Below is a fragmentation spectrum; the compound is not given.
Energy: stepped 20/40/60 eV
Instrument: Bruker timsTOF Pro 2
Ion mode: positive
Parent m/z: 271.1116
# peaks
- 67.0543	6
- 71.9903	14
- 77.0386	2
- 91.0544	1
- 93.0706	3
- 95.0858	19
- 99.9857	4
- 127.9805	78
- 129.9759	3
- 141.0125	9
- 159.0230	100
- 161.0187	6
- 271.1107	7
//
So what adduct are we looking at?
[M+H]+
Which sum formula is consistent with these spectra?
C12H18N2O3S
Annotation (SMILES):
CN(C(=O)c1csc(=O)[nH]1)C1CCC(CO)CC1
